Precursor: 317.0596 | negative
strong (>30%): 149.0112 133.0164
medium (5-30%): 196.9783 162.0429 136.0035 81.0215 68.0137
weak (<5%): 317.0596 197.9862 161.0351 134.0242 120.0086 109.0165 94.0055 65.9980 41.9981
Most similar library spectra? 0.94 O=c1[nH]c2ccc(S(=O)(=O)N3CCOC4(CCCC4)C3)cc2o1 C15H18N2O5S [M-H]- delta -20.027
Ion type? [M-H]-
Formula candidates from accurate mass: C12H12F2N2O6 (+1.7 ppm), C15H14N2O4S (-1.7 ppm), C11H17ClF2O6 (-4.1 ppm); 39 CHNOPSFCl formulas within 5 ppm
From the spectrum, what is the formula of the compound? C15H14N2O4S
Best-matching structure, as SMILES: CN(Cc1ccccc1)S(=O)(=O)c1ccc2[nH]c(=O)oc2c1
Instrument: Orbitrap ID-X
CE: NCE 45
